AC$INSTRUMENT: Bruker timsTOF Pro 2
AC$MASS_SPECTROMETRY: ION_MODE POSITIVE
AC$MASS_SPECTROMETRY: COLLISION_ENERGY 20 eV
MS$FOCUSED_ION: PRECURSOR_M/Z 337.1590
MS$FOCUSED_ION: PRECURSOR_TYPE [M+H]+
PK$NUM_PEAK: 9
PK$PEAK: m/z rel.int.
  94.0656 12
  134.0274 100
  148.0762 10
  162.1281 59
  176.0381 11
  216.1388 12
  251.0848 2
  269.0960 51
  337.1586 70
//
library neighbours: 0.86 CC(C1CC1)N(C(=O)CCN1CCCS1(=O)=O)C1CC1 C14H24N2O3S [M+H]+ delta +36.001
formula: C17H24N2O3S
smiles: O=C(CCN1CCCS1(=O)=O)N(c1ccccc1)C1CCCC1
